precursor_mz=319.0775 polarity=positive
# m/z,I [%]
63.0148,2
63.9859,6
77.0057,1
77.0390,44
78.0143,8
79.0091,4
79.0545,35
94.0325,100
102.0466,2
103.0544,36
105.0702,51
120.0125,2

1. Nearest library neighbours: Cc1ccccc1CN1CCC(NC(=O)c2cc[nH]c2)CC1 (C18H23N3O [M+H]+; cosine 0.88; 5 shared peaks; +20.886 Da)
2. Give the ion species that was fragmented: [M+H]+
3. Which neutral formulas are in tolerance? C15H15ClN4S (-1.2 ppm), C12H18N2O4S2 (-1.8 ppm), C8H17F2N4O3PS (-7.8 ppm), C10H15N4O6P (-8.5 ppm), C18H11ClN4 (+9.4 ppm); 80 CHNOPSFCl formulas within 10 ppm
4. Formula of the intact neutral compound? C12H18N2O4S2
5. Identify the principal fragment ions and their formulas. 105.0702 C8H9+, 103.0544 C8H7+, 94.0325 C2H8NOS+, 79.0545 C6H7+, 77.0390 C6H5+
6. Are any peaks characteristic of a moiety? 77.0390 = phenyl
7. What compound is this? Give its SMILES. CCc1ccccc1S(=O)(=O)NCC(=O)N=S(C)(C)=O
8. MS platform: Bruker timsTOF Pro 2
9. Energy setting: 60 eV
10. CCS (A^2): 171.9
